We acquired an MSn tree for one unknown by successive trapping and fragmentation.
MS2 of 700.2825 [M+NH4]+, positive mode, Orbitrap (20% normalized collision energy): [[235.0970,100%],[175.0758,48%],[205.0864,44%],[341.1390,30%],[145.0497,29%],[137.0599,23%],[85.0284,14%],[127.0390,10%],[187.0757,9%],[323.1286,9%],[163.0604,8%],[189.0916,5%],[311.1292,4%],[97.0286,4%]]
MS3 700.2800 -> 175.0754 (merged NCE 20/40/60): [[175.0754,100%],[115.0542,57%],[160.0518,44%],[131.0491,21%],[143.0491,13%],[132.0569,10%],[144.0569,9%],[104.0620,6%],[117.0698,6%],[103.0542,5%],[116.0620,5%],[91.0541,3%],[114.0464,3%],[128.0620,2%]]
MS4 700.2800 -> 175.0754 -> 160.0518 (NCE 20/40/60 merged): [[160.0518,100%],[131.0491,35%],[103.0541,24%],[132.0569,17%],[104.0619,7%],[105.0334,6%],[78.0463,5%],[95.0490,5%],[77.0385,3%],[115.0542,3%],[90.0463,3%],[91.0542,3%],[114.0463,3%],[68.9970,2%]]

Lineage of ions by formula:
C32H46NO16+ -(C21H35NO14)-> C11H11O2+ -(CH3)-> C10H8O2+
Composition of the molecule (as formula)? C32H42O16
So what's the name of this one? Pinoresinol diglucoside
Structure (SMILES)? COc1cc(C2OCC3C(c4ccc(OC5OC(CO)C(O)C(O)C5O)c(OC)c4)OCC23)ccc1OC1OC(CO)C(O)C(O)C1O
